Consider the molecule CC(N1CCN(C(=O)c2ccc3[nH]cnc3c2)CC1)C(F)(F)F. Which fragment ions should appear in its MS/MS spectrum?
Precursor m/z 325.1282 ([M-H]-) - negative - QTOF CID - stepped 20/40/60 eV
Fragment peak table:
(116.0383,0.26) [C7H4N2-]|(130.0534,0.02)|(172.0522,0.07) [C9H6N3O-]|(184.0521,0.04) [C10H6N3O-]|(185.0589,0.02)|(186.0679,0.04) [C10H8N3O-]|(198.0667,0.02) [C11H8N3O-]|(227.0939,0.12) [C12H11N4O-]|(255.1259,0.55) [C14H15N4O-]|(325.1290,1.00) [C15H16F3N4O-]
Collision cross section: 178.0
